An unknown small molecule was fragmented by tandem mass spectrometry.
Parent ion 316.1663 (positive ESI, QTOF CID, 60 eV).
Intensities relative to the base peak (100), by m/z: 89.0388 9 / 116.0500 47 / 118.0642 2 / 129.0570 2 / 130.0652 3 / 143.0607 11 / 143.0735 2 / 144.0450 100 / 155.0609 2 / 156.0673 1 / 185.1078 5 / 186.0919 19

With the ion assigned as [M+H]+, the free molecule has mass 316.1663 - 1.0073 = 315.1590.
Got 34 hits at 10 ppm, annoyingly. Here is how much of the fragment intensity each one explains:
C8H23FN7O3P +2.0 ppm, 70%
C17H21N3O3 +2.3 ppm, 97%
C8H26N7O2PS -5.1 ppm, 59%
C11H22N7O2P +5.6 ppm, 40%
C10H18FN9O2 +7.2 ppm, 42%
C17H21N3O3 (+2.3 ppm, RDBE 9) gives the best fit to the product ions.
Identify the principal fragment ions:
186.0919 C12H12NO+, loss of C5H10N2O2
185.1078 C12H13N2+, loss of C5H9NO3
144.0450 C9H6NO+, loss of C8H16N2O2
143.0607 C9H7N2+, loss of C8H15NO3
116.0500 C8H6N+, loss of C9H16N2O3
Matched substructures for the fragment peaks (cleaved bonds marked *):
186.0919 *C(=O)c1cn(CCC)c2ccccc12
144.0450 *C(=O)c1cn(*)c2ccccc12
116.0500 *c1cn(*)c2ccccc12
Which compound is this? methyl 3-(1-propyl-1H-indole-3-amido)azetidine-1-carboxylate, C17H21N3O3, SMILES N(C(=O)c1cn(CCC)c2ccccc12)C1CN(C(=O)OC)C1.
